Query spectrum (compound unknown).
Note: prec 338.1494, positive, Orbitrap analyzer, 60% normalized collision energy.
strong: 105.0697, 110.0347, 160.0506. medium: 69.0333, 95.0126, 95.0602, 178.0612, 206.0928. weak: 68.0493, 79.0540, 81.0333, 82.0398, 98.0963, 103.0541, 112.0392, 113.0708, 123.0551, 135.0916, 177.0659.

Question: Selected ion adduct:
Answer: [M+H]+
Question: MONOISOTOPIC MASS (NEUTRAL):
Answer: 337.1426
Question: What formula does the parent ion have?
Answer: C19H20N3O3+
Question: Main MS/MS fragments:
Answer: 178.0612 C8H8N3O2+; 160.0506 C8H6N3O+; 105.0697 C8H9+; 95.0602 C5H7N2+; 69.0333 C4H5O+
Question: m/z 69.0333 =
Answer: C4H5O+
Question: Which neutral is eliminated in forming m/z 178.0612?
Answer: C11H12O
Question: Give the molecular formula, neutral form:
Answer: C19H19N3O3
Question: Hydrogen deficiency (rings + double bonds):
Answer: 12
Question: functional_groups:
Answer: amide, benzene ring, pyrrolidine, furan
Question: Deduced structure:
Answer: Cc1ccccc1CC(=O)N1CCC(c2noc(-c3ccco3)n2)C1
